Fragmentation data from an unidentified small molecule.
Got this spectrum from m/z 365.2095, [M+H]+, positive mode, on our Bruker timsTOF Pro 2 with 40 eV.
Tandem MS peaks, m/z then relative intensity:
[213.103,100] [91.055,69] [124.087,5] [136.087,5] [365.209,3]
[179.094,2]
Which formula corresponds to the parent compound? C20H24N6O. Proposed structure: CCc1c(C(=O)NCc2nnc3n2CCCC3)cnn1Cc1ccccc1.
